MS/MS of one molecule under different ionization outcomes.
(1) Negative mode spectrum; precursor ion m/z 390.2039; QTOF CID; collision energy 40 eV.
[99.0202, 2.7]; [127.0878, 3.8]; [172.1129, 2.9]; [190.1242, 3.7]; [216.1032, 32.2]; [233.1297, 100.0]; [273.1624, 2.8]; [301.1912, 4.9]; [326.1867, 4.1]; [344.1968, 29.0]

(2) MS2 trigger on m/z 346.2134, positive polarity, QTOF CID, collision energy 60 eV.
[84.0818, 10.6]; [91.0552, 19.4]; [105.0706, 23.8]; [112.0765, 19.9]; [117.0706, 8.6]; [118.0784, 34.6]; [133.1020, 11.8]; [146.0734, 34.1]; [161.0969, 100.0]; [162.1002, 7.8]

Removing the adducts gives 345.2057 from 390.2039 as [M+HCOO]-, 345.2061 from 346.2134 as [M+H]+.
formula	C19H27N3O3
fragments	from the [M+HCOO]- precursor, 344.1968 C19H26N3O3-; 326.1867 C19H24N3O2-; 301.1912 C18H25N2O2-; 233.1297 C13H17N2O2-; 216.1032 C13H14NO2-
smiles	C(=O)(NCC(=O)N1CC(C)C(C(N)=O)C1)c1ccc(C(C)(C)C)cc1
name	(3S,4S)-1-{2-[(4-tert-butylphenyl)formamido]acetyl}-4-methylpyrrolidine-3-carboxamide
